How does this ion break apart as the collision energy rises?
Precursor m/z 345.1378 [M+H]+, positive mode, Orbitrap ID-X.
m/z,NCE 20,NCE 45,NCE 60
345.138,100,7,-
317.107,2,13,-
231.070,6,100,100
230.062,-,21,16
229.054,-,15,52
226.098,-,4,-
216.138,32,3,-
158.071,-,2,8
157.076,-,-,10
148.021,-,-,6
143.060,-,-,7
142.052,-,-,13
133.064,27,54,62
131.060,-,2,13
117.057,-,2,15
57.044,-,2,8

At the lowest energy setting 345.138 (C17H21N4O2S+) is the base peak; at the highest, 231.070 (C11H11N4S+) is.
Top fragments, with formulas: 317.107 C15H17N4O2S+, 231.070 C11H11N4S+, 229.054 C11H9N4S+, 117.057 C8H7N+. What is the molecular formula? C17H20N4O2S. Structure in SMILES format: CCOC(=O)C(CC)Sc1nnc(-c2c[nH]c3ccccc23)n1C.
